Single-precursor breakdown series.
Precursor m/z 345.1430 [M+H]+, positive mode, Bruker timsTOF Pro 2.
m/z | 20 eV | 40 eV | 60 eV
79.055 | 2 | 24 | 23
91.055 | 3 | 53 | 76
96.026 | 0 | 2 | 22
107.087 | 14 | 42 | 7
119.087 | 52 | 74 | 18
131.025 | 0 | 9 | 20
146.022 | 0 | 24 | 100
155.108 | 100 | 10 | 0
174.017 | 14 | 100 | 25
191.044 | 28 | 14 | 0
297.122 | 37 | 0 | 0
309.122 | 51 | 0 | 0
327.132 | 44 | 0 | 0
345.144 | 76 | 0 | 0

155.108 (C9H15O2+) rules the low-energy spectrum, and 146.022 (C6H3F3N+) rules the high-energy one.
{"fragments": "327.132 C16H18F3N2O2+; 309.122 C16H16F3N2O+; 297.122 C15H16F3N2O+; 191.044 C7H6F3N2O+; 174.017 C7H3F3NO+; 155.108 C9H15O2+; 146.022 C6H3F3N+", "formula": "C16H19F3N2O3", "smiles": "O=C(NCC12CCCC(CO)(CO1)C2)c1cccnc1C(F)(F)F"}
